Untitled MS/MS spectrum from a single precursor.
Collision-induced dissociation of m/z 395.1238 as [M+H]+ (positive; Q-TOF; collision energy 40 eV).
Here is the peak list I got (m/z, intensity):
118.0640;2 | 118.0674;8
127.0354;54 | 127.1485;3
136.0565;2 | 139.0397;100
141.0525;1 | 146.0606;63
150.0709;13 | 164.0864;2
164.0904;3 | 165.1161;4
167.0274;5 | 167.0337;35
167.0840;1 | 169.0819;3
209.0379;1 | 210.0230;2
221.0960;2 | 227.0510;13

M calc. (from [M+H]+): 395.1238 - 1.0073 = 394.1165 Da
Of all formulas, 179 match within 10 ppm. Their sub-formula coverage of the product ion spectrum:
C19H20F2N2O3S +0.6 ppm, 100%
C14H18N8O4S -1.6 ppm, 100%
C13H22N4O8S +1.7 ppm, 100%
C15H19FN8S2 +1.8 ppm, 100%
In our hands C19H20F2N2O3S and C14H18N8O4S covered the product ions equally; we went with C19H20F2N2O3S (+0.6 ppm, RDBE 10).
Observed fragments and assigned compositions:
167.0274 C7H7N2OS+, loss of C12H14F2O2
150.0709 C9H9FN+, loss of C10H12FNO3S
146.0606 C9H8NO+, loss of C10H13F2NO2S
127.0354 C7H5F2+, loss of C12H16N2O3S
Substructure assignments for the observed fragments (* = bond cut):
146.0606 *c1ccc2c(c1)C(=O)NCC2
127.0354 *C(*)c1ccc(F)cc1F
Record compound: N-[1-(2,4-difluorophenyl)-2-methylpropyl]-1-oxo-1,2,3,4-tetrahydroisoquinoline-7-sulfonamide [C19H20F2N2O3S] CC(C)C(NS(=O)(=O)c1ccc2c(c1)C(=O)NCC2)c1ccc(F)cc1F
